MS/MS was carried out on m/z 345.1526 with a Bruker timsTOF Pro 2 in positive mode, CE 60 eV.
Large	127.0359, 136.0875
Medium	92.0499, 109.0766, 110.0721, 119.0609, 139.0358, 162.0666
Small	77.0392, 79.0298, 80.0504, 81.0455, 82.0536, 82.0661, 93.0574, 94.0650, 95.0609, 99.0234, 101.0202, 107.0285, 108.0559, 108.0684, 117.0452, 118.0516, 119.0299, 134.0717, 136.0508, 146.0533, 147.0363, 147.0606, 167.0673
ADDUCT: [M+H]+
FORMULA: C18H18F2N4O
SMILES: O=C(Nc1ccc(C2CC2)nn1)NC1(c2c(F)cccc2F)CCC1
